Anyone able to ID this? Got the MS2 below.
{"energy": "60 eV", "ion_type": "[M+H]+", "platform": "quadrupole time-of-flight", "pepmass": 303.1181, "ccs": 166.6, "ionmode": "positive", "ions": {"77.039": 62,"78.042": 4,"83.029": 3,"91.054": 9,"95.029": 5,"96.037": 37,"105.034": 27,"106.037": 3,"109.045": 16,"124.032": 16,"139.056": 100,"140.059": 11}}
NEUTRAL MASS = 302.1100
PRECURSOR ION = C13H20FN2O3S+
FRAGMENTS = 139.056 C8H8FO+; 109.045 C7H6F+; 105.034 C7H5O+; 96.037 C6H5F+; 77.039 C6H5+
DIAGNOSTIC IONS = 109.045 = fluorobenzyl, 91.054 = benzyl/tropylium, 77.039 = phenyl
FORMULA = C13H19FN2O3S
RDBE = 5
GROUPS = methoxy; tertiary amine; sulfonamide; benzene ring; pyrrolidine; aryl fluoride
SMILES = CNS(=O)(=O)C1CCN(Cc2ccc(OC)c(F)c2)C1
